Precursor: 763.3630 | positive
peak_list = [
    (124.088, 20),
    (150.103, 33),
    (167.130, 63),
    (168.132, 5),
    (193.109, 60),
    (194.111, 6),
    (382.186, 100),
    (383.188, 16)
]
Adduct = [2M+H]+
Neutral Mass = 381.1776
Formula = C18H22F3N5O
Smiles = CC(NC(=O)NCc1ccccc1CC(F)(F)F)c1nnc2n1CCCC2
Name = 3-(1-{5H,6H,7H,8H-[1,2,4]triazolo[4,3-a]pyridin-3-yl}ethyl)-1-{[2-(2,2,2-trifluoroethyl)phenyl]methyl}urea
Instrument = Bruker timsTOF Pro 2
Collision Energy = 60 eV
Ccs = 254.4
